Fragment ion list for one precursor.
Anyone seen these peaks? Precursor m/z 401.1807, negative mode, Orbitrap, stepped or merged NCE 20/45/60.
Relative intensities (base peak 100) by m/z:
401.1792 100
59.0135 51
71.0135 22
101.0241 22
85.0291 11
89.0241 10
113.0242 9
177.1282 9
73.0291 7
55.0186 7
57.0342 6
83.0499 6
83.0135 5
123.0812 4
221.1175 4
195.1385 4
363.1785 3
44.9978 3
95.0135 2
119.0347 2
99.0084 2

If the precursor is [M-H]-, then M = 401.1807 + 1.0073 = 402.1880 Da.
Candidates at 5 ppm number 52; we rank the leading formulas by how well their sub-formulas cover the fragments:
C14H27N8O4P -3.3 ppm, 100%
C15H27ClN8O3 -3.7 ppm, 99%
C20H31FO5S +0.9 ppm, 98%
C19H30O9 -2.5 ppm, 98%
C23H30O4S +3.7 ppm, 98%
Tied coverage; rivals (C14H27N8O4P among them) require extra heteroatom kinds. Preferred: C19H30O9, -2.5 ppm, RDBE 5.
Sub-formulas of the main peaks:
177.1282 C12H17O-, loss of C7H12O8
113.0242 C5H5O3-, loss of C14H24O6; hexuronic-acid or hexose ring fragment
101.0241 C4H5O3-, loss of C15H24O6
89.0241 C3H5O3-, loss of C16H24O6
85.0291 C4H5O2-, loss of C15H24O7
71.0135 C3H3O2-, loss of C16H26O7
59.0135 C2H3O2-, loss of C17H26O7; acetate or sugar cross-ring ion
Pieces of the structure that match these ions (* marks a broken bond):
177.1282 *C1=CC(=O)CC(C)(C)C1CCC(*)C
113.0242 *CC(=O)C=C(*)C(=O)O
71.0135 *C=C(*)C(=O)O
Structure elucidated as CC(CCC1C(C(=O)O)=CC(=O)CC1(C)C)OC1OC(CO)C(O)C(O)C1O; its formula is C19H30O9.
Which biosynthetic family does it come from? Terpenoids; Apocarotenoids
